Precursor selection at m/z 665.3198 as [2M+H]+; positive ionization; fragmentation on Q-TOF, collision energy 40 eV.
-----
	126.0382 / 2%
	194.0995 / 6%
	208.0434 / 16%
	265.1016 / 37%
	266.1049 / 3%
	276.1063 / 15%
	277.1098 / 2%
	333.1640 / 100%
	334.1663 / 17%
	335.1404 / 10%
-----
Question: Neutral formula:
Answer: C18H24N2O2S
Question: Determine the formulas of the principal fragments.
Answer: 276.1063 C15H18NO2S+; 208.0434 C10H10NO2S+; 194.0995 C11H16NS+
Question: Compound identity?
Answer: N-[2-(cyclopentylsulfanyl)phenyl]-1-ethyl-5-oxopyrrolidine-3-carboxamide
Question: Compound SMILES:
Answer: CCN1CC(C(=O)Nc2ccccc2SC2CCCC2)CC1=O
